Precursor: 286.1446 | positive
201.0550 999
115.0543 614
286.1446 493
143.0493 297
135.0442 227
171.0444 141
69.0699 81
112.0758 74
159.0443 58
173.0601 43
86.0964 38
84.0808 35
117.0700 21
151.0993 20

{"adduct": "[M+H]+", "candidate_formulas": "C11H25Cl2N3O (-0.5 ppm), C10H19N7OS (+0.5 ppm), C17H19NO3 (+2.9 ppm); 11 CHNOPSFCl formulas within 5 ppm", "formula": "C17H19NO3", "fragments": "201.0550 C12H9O3+; 171.0444 C11H7O2+; 159.0443 C10H7O2+; 143.0493 C10H7O+; 135.0442 C8H7O2+; 115.0543 C9H7+; 112.0758 C6H10NO+; 69.0699 C5H9+", "class": "Alkaloids and derivatives", "np_class": "Alkaloids / Lysine alkaloids / Piperidine alkaloids", "smiles": "O=C(C=CC=Cc1ccc2c(c1)OCO2)N1CCCCC1", "name": "piperine", "main_genus": "Piper", "instrument": "Orbitrap ID-X", "collision_energy": "stepped or merged NCE 20/30/60"}
